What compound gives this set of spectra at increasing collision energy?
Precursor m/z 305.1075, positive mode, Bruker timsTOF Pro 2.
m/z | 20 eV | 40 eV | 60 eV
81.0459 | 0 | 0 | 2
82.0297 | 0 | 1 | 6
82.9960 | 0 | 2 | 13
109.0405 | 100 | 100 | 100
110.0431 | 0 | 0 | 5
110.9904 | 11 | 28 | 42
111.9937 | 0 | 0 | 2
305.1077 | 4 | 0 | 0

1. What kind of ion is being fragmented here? [M+H]+
2. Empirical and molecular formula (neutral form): C14H16N4O2S
3. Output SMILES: Cn1cc(C(=O)N2CCN(C(=O)c3ccsc3)CC2)cn1
